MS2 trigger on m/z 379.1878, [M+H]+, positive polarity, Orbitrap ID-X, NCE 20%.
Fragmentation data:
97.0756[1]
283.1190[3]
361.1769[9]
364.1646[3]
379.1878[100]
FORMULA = C20H22N6O2
SMILES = O=C(Nc1cc(-c2cc3c(OC)cccc3n2CC)[nH]n1)c1ccnn1CC
